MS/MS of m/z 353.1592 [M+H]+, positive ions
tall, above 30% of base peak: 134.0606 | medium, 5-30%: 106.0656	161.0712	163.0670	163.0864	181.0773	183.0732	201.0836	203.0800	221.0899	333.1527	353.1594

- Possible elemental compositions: C17H19F3N4O (+2.4 ppm), C13H24F4O6 (+2.9 ppm), C13H25ClF4N2O2 (-6.1 ppm), C16H23F3O5 (+6.1 ppm), C22H24O2S (+6.3 ppm); 59 CHNOPSFCl formulas within 10 ppm
- Formula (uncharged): C17H19F3N4O
- Top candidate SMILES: CCc1cnccc1C(=O)NCC1CCc2nc(C(F)(F)F)cn2C1
- Which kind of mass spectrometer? Bruker timsTOF Pro 2
- Energy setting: 40 eV
- Collision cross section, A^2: 181.6
